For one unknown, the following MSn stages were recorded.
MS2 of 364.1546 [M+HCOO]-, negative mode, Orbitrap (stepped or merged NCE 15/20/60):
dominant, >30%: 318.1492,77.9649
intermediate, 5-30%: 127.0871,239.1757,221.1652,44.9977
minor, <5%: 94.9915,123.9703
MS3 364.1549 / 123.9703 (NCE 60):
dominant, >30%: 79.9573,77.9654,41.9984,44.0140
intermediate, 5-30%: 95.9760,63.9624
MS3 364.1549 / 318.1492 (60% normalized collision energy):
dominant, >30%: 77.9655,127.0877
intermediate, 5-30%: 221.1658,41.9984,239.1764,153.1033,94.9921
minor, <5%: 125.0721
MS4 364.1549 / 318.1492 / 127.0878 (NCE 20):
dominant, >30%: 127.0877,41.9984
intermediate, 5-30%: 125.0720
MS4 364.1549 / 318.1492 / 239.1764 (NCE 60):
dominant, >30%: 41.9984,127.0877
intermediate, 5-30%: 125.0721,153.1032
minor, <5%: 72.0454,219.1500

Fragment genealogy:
C14H26N3O6S-, minus CH2O2 gives C13H24N3O4S-, minus C7H13NO3S gives C6H11N2O-
C14H26N3O6S-, minus CH2O2 gives C13H24N3O4S-, minus HNO2S gives C13H23N2O2-
Q: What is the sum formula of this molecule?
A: C13H25N3O4S
Q: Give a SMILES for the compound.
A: NS(=O)(=O)N1CCC(C(=O)NC2CCC(CO)CC2)CC1
